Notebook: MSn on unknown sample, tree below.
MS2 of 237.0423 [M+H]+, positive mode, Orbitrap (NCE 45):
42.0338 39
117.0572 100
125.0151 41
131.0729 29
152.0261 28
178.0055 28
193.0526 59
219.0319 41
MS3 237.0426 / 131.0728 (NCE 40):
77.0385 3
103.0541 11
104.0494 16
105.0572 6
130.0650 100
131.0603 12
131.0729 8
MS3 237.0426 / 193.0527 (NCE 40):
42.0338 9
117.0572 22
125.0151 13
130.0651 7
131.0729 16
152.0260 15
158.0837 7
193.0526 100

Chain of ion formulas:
C11H10ClN2O2+, minus CO2 gives C10H10ClN2+
{"formula": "C11H9ClN2O2", "smiles": "Cc1nn(-c2ccc(Cl)cc2)cc1C(=O)O"}
